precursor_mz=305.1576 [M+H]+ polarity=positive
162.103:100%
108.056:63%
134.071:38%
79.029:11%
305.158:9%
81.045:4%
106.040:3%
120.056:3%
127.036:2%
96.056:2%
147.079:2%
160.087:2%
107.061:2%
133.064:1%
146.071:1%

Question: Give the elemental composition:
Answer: C16H18F2N4
Question: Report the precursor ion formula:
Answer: C16H19F2N4+
Question: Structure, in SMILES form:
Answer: Fc1ccc(F)c(CNC2CCN(c3ncccn3)CC2)c1
Question: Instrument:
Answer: Bruker timsTOF Pro 2
Question: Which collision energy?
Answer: stepped 20/40/60 eV
Question: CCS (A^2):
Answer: 169.3
